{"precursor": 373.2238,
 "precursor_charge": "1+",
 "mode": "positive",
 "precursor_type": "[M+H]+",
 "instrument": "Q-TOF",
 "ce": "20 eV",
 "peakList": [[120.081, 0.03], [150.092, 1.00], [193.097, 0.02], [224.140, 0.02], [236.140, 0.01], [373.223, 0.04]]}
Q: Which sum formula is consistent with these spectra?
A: C20H28N4O3
Q: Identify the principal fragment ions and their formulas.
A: 150.092 C9H12NO+
Q: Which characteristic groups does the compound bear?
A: amide; methoxy; pyridine; pyrazole
Q: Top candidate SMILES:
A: C1(C)Cc2c(C(=O)N(C)Cc3c(C)cc(C)nc3OC)nn(C)c2C(C)O1
